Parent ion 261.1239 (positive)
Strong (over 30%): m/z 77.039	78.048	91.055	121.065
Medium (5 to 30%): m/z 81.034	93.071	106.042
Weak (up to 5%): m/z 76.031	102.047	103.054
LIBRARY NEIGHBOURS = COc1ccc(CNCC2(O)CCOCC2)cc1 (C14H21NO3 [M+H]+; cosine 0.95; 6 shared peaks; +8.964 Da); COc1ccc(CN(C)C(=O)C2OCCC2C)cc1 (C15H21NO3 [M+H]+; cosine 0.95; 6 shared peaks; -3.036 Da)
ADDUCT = [M+H]+
CANDIDATE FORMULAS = C14H16N2O3 (+2.0 ppm), C12H18F2N2S (+2.9 ppm), C10H20F3O2P (+5.1 ppm), C14H16F4 (-8.4 ppm); 18 CHNOPSFCl formulas within 10 ppm
FORMULA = C14H16N2O3
PRECURSOR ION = C14H17N2O3+
SMILES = COc1ccc(CNC(=O)NCc2ccco2)cc1
NAME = 3-[(furan-2-yl)methyl]-1-[(4-methoxyphenyl)methyl]urea
INSTRUMENT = Bruker timsTOF Pro 2
COLLISION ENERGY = 60 eV
CCS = 233.2
